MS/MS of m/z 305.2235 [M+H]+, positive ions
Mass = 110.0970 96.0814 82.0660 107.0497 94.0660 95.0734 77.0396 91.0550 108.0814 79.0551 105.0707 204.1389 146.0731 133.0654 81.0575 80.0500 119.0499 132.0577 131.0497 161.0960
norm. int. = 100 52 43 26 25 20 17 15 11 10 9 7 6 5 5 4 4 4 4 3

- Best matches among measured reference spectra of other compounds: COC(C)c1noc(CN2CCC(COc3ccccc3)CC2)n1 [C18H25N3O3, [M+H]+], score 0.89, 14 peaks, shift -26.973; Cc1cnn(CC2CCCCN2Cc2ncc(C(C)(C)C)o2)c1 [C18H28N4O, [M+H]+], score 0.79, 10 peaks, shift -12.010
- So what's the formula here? C18H28N2O2
- Determine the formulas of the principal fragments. 110.0970 C7H12N+; 96.0814 C6H10N+; 82.0660 C5H8N+
- Class-specific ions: 77.0396 = phenyl
- Which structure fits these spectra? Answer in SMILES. CC(C)NC(=O)CCN1CCC(COc2ccccc2)CC1
- Which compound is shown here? 3-[4-(phenoxymethyl)piperidin-1-yl]-N-(propan-2-yl)propanamide
- Which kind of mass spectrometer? Bruker timsTOF Pro 2
- Energy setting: 60 eV
